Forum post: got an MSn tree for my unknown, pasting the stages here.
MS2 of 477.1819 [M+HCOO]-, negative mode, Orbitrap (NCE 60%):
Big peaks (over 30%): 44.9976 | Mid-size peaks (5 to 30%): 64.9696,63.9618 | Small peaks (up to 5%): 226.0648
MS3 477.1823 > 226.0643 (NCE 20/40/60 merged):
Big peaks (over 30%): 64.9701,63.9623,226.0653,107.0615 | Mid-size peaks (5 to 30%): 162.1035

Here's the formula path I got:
C22H29N4O6S- -(C13H17NO4)-> C9H12N3O2S-
Q: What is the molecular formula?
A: C21H28N4O4S
Q: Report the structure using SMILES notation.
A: COc1ccc(CC(=O)NCCCS(=O)(=O)N2CCN(c3ccccn3)CC2)cc1
